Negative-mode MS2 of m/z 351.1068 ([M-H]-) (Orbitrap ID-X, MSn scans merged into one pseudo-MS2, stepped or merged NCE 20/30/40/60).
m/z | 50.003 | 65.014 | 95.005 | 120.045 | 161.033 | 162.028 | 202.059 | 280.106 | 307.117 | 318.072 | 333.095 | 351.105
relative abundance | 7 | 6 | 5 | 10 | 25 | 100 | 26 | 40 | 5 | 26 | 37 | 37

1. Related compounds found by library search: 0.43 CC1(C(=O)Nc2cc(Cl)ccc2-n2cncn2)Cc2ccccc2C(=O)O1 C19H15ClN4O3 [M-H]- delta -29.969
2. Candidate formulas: C16H15F3N4O2 (-1.8 ppm), C21H20O3S (+2.2 ppm), C18H19ClF2N2O (-3.8 ppm); 51 CHNOPSFCl formulas within 5 ppm
3. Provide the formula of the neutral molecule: C16H15F3N4O2
4. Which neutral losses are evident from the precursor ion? H2O (water) to 333.095
5. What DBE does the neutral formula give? 10
6. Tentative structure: CC1(C)c2cccc(C(=O)NO)c2CN1c1cnc(C(F)(F)F)cn1
